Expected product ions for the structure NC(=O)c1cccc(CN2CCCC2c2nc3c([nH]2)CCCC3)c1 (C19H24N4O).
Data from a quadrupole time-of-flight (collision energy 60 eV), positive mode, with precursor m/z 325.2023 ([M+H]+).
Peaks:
  (163.123,6) [C10H15N2+]
  (147.091,3) [C9H11N2+]
  (135.091,4) [C8H11N2+]
  (134.060,100) [C8H8NO+]
  (123.092,26) [C7H11N2+]
  (116.050,5) [C8H6N+]
  (106.065,31) [C7H8N+]
  (95.060,3) [C5H7N2+]
  (94.065,4) [C6H8N+]
  (92.050,6) [C6H6N+]
  (81.045,4) [C4H5N2+]
  (80.050,3) [C5H6N+]
  (79.054,15) [C6H7+]
  (77.039,9) [C6H5+]
